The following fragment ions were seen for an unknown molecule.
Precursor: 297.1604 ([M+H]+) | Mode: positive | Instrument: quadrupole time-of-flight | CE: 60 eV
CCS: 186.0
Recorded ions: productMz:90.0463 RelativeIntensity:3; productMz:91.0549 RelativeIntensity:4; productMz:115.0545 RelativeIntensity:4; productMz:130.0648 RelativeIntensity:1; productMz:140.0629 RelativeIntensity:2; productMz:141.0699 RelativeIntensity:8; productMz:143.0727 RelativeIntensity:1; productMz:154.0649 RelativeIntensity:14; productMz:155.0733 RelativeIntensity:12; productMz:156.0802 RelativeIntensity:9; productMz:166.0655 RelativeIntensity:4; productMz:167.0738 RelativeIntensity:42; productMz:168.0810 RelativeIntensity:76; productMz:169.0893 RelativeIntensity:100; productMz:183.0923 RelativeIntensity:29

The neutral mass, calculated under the [M+H]+ assumption, is 297.1604 - 1.0073 = 296.1531 Da.
Tolerance 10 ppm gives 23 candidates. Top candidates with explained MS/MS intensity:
C9H22FN6O2P +1.8 ppm, 80%
C18H20N2O2 +2.2 ppm, 100%
C8H18F2N8O2 +3.5 ppm, 62%
C10H24N4O4S +4.4 ppm, 95%
C11H17FN8O +7.4 ppm, 95%
best_formula=C18H20N2O2 ppm_error=+2.2 rdbe=10
Which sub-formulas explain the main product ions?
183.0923 C12H11N2+, loss of C6H10O2
169.0893 C12H11N+, loss of C6H10NO2
168.0810 C12H10N+, loss of C6H11NO2
167.0738 C12H9N+, loss of C6H12NO2
156.0802 C11H10N+, loss of C7H11NO2
155.0733 C11H9N+, loss of C7H12NO2
154.0649 C11H8N+, loss of C7H13NO2
Possible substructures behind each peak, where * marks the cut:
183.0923 *NCc1ccc(-c2cccnc2)cc1
169.0893 *Cc1ccc(-c2cccnc2)cc1
168.0810 *Cc1ccc(-c2cccnc2)cc1
167.0738 *Cc1ccc(-c2cccnc2)cc1
Final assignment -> N-{[4-(pyridin-3-yl)phenyl]methyl}oxane-4-carboxamide, C18H20N2O2, O=C(NCc1ccc(-c2cccnc2)cc1)C1CCOCC1
